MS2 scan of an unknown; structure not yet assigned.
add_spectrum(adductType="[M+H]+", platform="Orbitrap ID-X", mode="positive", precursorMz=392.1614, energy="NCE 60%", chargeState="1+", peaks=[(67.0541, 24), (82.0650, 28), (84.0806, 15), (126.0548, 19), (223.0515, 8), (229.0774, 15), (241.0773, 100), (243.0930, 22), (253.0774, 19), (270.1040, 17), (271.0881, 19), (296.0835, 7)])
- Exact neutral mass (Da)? 391.1543
- MS2 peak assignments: 271.0881 C15H12FN2O2+; 270.1040 C15H13FN3O+; 253.0774 C15H10FN2O+; 243.0930 C14H12FN2O+; 241.0773 C14H10FN2O+; 126.0548 C6H8NO2+; 82.0650 C5H8N+; 67.0541 C5H7+
- Which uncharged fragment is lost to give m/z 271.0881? C4H11NO3
- Proposed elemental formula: C19H22FN3O5
- What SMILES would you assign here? CCOC(=O)N1CCC(Nc2c(C(=O)OC)c(=O)[nH]c3ccc(F)cc23)CC1
- Structure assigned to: METHYL 4-{[1-(ETHOXYCARBONYL)PIPERIDIN-4-YL]AMINO}-6-FLUORO-2-OXO-1,2-DIHYDROQUINOLINE-3-CARBOXYLATE
